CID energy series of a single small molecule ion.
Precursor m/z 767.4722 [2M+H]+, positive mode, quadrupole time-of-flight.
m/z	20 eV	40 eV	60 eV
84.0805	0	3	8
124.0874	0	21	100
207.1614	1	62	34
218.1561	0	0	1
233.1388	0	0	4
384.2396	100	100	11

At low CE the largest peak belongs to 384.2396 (C21H30N5O2+); by high CE, 124.0874 (C6H10N3+) is largest.
- Give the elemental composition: C21H29N5O2
- Predicted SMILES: CCOc1cccc(CNC(=O)N2CCCCC2c2nnc3n2CCCC3)c1
